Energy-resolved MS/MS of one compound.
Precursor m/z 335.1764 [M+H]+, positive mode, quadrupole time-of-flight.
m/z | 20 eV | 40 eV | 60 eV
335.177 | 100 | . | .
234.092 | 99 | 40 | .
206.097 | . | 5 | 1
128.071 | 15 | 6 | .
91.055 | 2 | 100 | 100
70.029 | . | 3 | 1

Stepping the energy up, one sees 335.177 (C21H23N2O2+) lose its lead to 91.055 (C7H7+).
Formula	C21H22N2O2
Smiles	C(c1ccccc1)n1cc(C(=O)N2CCOC(C)C2)c2ccccc21
